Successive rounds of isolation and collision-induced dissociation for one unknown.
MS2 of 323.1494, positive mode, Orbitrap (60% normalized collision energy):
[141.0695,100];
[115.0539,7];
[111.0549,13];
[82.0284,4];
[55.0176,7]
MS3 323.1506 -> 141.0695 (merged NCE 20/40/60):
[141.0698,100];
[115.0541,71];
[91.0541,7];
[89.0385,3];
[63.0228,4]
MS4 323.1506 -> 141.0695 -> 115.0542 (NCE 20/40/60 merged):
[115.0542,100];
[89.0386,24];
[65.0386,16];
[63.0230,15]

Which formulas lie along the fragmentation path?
C18H19N4O2+ -(C7H10N4O2)-> C11H9+ -(C2H2)-> C9H7+
Fragmented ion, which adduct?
[M+H]+
So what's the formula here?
C18H18N4O2
Report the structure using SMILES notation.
C(NC(=O)N1CC(c2nc(C)no2)C1)c1cccc2ccccc12
